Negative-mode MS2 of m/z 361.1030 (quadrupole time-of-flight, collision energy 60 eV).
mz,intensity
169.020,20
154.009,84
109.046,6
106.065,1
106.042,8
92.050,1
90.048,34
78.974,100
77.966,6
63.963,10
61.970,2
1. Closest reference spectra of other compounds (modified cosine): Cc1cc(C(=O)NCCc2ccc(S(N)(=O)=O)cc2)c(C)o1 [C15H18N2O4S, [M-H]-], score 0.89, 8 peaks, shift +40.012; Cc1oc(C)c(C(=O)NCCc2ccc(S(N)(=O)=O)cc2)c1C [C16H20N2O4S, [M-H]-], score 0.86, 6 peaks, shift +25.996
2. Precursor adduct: [M-H]-
3. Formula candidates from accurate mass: C18H19FN2O3S (+0.6 ppm), C11H27N2O5PS2 (+1.0 ppm), C21H18N2O2S (+3.8 ppm), C15H18ClF3N4O (-5.1 ppm), C11H19F4N4O3P (-7.8 ppm); 116 CHNOPSFCl formulas within 10 ppm
4. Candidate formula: C18H19FN2O3S
5. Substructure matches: amide, sulfonamide, benzene ring, aryl fluoride
6. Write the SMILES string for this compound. NS(=O)(=O)c1ccc(CC(=O)NC2CCCc3ccc(F)cc32)cc1
